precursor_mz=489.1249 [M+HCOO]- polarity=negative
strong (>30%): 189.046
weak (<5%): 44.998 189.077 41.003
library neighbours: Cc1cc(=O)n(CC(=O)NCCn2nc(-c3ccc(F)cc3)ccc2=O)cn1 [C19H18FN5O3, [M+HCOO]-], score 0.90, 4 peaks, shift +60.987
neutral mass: 444.1268
candidate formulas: C21H21FN4O4S (-0.1 ppm), C14H21N8O7P (-0.9 ppm), C12H21F5N4O8 (-2.8 ppm); 144 CHNOPSFCl formulas within 5 ppm
formula: C21H21FN4O4S
smiles: CN(C)S(=O)(=O)c1ccc(C(=O)NCCOc2ccc(-c3ccc(F)cc3)nn2)cc1
instrument: Orbitrap ID-X
collision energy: NCE 60%
